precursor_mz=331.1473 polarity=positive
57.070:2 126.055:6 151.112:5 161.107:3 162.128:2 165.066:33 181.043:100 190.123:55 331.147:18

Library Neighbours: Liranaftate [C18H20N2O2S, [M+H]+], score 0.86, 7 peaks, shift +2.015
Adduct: [M+H]+
Formula: C18H22N2O2S
Name: Pyributicarb
Smiles: COc1cccc(N(C)C(=S)Oc2cccc(C(C)(C)C)c2)n1
Instrument: Orbitrap ID-X
Collision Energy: 20% (normalized)
